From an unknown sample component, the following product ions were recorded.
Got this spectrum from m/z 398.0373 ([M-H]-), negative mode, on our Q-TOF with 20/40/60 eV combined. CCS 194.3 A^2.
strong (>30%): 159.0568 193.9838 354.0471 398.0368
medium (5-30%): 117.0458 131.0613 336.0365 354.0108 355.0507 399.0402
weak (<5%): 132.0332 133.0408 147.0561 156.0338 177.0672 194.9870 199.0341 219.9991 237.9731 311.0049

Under [M-H]-, neutral M equals 398.0373 + 1.0073 = 399.0446 Da.
Accurate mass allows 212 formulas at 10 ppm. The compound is C19H14ClN3O3S (+0.3 ppm, 14 rings plus double bonds).
Fragment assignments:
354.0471 C18H13ClN3OS-, loss of carbon dioxide (CO2)
354.0108 C17H9ClN3O2S-, loss of C2H4O
336.0365 C18H11ClN3S-, loss of CH2O3
193.9838 C9H5ClNS-, loss of C10H8N2O3
159.0568 C9H7N2O-, loss of C10H6ClNO2S
131.0613 C8H7N2-, loss of C11H6ClNO3S
117.0458 C7H5N2-, loss of C12H8ClNO3S
Annotation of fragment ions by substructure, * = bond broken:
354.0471 *CCN(*)c1ccccc1NC(=O)c1csc(-c2cccc(Cl)c2)n1
354.0108 *C(=O)N(*)c1ccccc1NC(=O)c1csc(-c2cccc(Cl)c2)n1
193.9838 *c1csc(-c2cccc(Cl)c2)n1
It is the C19H14ClN3O3S compound drawn as O=C(Nc1ccccc1N1CCOC1=O)c1csc(-c2cccc(Cl)c2)n1.
